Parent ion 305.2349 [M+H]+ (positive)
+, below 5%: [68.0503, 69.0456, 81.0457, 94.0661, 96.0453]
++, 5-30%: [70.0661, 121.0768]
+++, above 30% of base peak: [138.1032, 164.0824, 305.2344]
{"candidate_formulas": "C14H29FN4O2 (+0.6 ppm), C16H33ClN2O (-1.7 ppm), C17H28N4O (+4.3 ppm), C17H36S2 (+5.9 ppm), C10H25FN10 (+9.4 ppm); 8 CHNOPSFCl formulas within 10 ppm", "formula": "C17H28N4O", "name": "N-[(1,4-dimethylcyclohexyl)methyl]-3-(1H-pyrazol-1-yl)pyrrolidine-1-carboxamide", "smiles": "CC1CCC(C)(CNC(=O)N2CCC(n3cccn3)C2)CC1", "instrument": "Bruker timsTOF Pro 2", "collision_energy": "stepped 20/40/60 eV"}
